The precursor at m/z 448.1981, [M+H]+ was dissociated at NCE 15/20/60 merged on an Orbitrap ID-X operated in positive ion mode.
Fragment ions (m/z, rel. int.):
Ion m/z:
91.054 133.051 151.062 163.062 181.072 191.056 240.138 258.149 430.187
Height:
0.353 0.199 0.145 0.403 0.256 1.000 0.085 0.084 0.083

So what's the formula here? C24H25N5O4. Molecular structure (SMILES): COc1cccc(C(O)CN(Cc2ccccc2)C(=O)Cn2cnc3c(cnn3C)c2=O)c1.
